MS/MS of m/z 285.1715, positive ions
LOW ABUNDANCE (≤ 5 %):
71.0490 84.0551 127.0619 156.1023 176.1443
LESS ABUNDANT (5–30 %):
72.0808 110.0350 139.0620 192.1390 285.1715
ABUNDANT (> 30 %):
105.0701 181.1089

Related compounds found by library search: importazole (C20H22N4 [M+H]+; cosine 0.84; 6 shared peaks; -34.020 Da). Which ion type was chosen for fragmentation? [M+H]+. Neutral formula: C16H20N4O. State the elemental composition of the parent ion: C16H21N4O+. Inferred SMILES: CC(c1ccccc1)N(CC1CC1)C(=O)Nc1cn[nH]c1. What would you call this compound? 1-(cyclopropylmethyl)-1-(1-phenylethyl)-3-(1H-pyrazol-4-yl)urea. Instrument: Bruker timsTOF Pro 2. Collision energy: 20 eV. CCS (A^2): 167.5.
